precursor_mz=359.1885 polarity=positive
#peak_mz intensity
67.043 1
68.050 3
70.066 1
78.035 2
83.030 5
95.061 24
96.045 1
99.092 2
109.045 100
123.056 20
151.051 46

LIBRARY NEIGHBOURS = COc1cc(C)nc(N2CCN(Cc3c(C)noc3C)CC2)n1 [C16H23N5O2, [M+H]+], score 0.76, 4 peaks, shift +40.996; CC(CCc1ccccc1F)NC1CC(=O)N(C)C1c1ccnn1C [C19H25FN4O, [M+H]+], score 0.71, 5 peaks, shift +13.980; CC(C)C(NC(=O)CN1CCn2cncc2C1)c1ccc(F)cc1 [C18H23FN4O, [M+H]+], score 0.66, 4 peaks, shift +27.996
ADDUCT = [M+H]+
NEUTRAL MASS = 358.1805
FORMULA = C19H23FN4O2
DIAGNOSTIC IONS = 109.045 = fluorobenzyl
RDBE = 10
GROUPS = tertiary amine, urea, benzene ring, pyridine, aryl fluoride
SMILES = Cn1cccc(NC(=O)N2CCCN(Cc3ccc(F)cc3)CC2)c1=O
NAME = 4-[(4-fluorophenyl)methyl]-N-(1-methyl-2-oxo-1,2-dihydropyridin-3-yl)-1,4-diazepane-1-carboxamide
INSTRUMENT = Bruker timsTOF Pro 2
COLLISION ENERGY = 60 eV
CCS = 179.4
